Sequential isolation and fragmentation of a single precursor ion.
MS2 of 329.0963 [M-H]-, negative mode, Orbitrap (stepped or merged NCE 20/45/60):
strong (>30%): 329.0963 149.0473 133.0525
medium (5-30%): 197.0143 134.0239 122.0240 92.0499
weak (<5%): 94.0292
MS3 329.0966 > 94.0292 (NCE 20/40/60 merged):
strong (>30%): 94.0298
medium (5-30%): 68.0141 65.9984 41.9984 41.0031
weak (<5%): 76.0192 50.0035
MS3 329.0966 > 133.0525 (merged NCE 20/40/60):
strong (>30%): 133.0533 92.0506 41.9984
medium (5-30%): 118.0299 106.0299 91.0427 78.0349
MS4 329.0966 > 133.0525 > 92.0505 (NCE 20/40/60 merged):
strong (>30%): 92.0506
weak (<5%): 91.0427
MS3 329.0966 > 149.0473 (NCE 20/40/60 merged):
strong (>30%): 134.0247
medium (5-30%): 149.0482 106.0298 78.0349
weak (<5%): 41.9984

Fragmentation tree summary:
C17H17N2O3S- -(C9H10NO2S)-> C8H7NO- -(C2HO)-> C6H6N-
FORMULA: C17H18N2O3S
SMILES: CC(=O)Nc1ccc(S(=O)(=O)N2CCc3ccccc3C2)cc1
